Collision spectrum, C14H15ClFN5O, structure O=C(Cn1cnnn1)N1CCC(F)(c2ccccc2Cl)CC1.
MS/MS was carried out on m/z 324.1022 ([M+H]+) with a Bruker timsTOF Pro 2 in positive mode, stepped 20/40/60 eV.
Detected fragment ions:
TALL (over 30%): 212.0644 296.0967 268.1017 192.0581 177.0470. MEDIUM (5 to 30%): 142.0781 141.0704 125.0159 130.0778 129.0703 226.0800 100.0510.
CCS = 177.5
